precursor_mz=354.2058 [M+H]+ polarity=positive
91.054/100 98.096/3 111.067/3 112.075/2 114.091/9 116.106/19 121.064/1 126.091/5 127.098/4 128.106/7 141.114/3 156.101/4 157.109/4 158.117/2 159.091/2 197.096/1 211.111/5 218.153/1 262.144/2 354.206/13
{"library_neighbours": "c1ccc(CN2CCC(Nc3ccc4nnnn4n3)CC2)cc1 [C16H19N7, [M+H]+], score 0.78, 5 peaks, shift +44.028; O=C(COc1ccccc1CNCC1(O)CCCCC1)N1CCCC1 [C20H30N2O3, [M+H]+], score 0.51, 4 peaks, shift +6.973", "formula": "C22H27NO3", "fragments": "128.106 C7H14NO+; 126.091 C7H12NO+; 116.106 C6H14NO+; 114.091 C6H12NO+; 91.054 C7H7+", "rdbe": "10", "smiles": "Cc1ccccc1OCC(=O)N1CCCC(COCc2ccccc2)C1", "instrument": "Orbitrap ID-X", "collision_energy": "30% (normalized)"}
